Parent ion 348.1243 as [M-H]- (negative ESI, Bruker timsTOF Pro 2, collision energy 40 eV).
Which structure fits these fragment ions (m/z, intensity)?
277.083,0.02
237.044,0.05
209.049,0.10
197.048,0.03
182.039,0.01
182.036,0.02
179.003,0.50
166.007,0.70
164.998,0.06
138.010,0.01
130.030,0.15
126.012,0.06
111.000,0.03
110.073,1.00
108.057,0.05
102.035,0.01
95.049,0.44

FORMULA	C16H20ClN5O2
SMILES	CCNC(=O)c1ccc(Cl)cc1NCC(=O)Nc1cc(C)nn1C
